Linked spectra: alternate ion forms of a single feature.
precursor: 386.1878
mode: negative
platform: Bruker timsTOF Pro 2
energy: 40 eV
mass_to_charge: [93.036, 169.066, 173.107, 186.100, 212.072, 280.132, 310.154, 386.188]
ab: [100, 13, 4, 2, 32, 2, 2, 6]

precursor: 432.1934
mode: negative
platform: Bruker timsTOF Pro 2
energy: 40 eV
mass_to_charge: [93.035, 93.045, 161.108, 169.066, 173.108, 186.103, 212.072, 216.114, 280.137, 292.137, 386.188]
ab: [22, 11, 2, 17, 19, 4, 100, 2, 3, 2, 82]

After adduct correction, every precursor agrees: 387.1951 from 386.1878 as [M-H]-; 387.1952 from 432.1934 as [M+HCOO]-.
So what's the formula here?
C24H25N3O2
Annotated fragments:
from the [M+HCOO]- precursor, 386.188 C24H24N3O2-, 212.072 C13H10NO2-, 173.108 C11H13N2-, 169.066 C12H9O-, 93.035 C6H5O-
What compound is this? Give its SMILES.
O=C(NCC1CCN(c2ccncc2)CC1)c1cccc(Oc2ccccc2)c1
Any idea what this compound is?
3-phenoxy-N-{[1-(pyridin-4-yl)piperidin-4-yl]methyl}benzamide
